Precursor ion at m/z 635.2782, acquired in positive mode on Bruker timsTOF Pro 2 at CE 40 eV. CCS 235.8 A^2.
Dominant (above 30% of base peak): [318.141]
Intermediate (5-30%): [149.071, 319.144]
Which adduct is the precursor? [2M+H]+. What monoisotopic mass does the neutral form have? 317.1340. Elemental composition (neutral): C17H17F2N3O. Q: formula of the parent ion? C34H35F4N6O2+. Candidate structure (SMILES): O=C(c1cc2n(n1)CCCC2)N1CCc2c(F)ccc(F)c2C1.
